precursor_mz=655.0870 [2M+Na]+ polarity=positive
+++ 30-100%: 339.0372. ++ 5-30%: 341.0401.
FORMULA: C13H11F3N2O2S
INSTRUMENT: Bruker timsTOF Pro 2
COLLISION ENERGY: 40 eV
CCS: 243.8
